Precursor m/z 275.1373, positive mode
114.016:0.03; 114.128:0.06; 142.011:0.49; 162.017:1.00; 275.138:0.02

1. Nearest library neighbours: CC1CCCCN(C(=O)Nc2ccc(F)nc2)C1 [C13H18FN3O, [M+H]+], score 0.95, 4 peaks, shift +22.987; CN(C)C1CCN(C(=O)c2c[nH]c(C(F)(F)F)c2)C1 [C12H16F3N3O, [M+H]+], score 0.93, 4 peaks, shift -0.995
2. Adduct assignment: [M+H]+
3. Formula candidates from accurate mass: C8H15FN8O2 (-0.6 ppm), C9H19N6O2P (-2.5 ppm), C13H17F3N2O (+2.6 ppm), C8H18N8OS (-8.8 ppm); 20 CHNOPSFCl formulas within 10 ppm
4. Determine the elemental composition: C13H17F3N2O
5. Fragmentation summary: 162.017 C6H3F3NO+; 142.011 C6H2F2NO+; 114.128 C7H16N+
6. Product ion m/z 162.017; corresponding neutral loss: C7H15N
7. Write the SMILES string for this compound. CC1CCCCN(C(=O)c2c[nH]c(C(F)(F)F)c2)C1
8. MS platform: Bruker timsTOF Pro 2
9. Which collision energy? 40 eV
10. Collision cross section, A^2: 160.1
